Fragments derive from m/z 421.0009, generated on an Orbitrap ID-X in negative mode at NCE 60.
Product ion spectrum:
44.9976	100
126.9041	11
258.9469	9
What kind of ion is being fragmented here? [M+HCOO]-. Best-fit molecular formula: C11H13IN4O3. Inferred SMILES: Nc1ncnc2c1c(I)cn2C1CC(O)C(CO)O1.
